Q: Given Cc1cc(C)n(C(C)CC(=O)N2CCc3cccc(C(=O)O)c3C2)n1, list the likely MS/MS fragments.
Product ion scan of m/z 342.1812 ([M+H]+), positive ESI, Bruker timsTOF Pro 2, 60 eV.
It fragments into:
69.034 (7, C4H5O+), 91.055 (5, C7H7+), 97.077 (42, C5H9N2+), 103.055 (4, C8H7+), 105.070 (6, C8H9+), 115.055 (21, C9H7+), 117.066 (12), 123.092 (22, C7H11N2+), 130.066 (3, C9H8N+), 132.081 (2, C9H10N+), 133.065 (4, C9H9O+), 140.050 (2, C10H6N+), 142.065 (20, C10H8N+), 160.076 (100, C10H10NO+)
Collision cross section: 183.6
